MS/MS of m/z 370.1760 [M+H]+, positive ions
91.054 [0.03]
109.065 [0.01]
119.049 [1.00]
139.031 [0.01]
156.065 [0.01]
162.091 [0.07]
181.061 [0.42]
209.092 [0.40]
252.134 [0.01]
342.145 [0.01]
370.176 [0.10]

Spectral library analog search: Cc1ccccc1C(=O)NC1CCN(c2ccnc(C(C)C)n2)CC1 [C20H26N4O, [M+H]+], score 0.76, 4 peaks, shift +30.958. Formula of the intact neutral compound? C20H23N3O4. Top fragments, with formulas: 209.092 C10H13N2O3+; 181.061 C8H9N2O3+; 162.091 C10H12NO+; 119.049 C8H7O+; 91.054 C7H7+. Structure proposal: CCOc1cn2c(cc1=O)C(=O)N(CCNC(=O)c1ccccc1C)CC2. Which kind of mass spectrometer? Orbitrap ID-X. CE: 45% (normalized).
